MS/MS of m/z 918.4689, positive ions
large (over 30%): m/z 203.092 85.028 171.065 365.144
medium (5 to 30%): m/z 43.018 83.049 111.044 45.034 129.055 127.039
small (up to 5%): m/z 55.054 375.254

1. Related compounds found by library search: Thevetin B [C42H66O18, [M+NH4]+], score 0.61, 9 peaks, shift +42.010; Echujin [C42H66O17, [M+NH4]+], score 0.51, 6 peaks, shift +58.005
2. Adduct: [M+NH4]+
3. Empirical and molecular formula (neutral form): C44H68O19
4. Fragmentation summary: 365.144 C15H25O10+, 203.092 C9H15O5+, 171.065 C8H11O4+, 85.028 C4H5O2+, 43.018 C2H3O+
5. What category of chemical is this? Lipids and lipid-like molecules > Steroids and steroid derivatives > Steroid lactones
6. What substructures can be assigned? ester; lactone; alcohol; methoxy; glycoside; steroid-type tetracycle
7. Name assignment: challenge-055
8. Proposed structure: COC1CC(OC2CCC3(C)C(CCC4C3CCC3(C)C(C5=CC(=O)OC5)C(OC(C)=O)CC43O)C2)OC(C)C1OC1OC(COC2OC(CO)C(O)C(O)C2O)C(O)C(O)C1O
9. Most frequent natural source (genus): Nerium
10. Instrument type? Orbitrap ID-X, MSn scans merged into one pseudo-MS2
11. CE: merged NCE 15/20/40/60
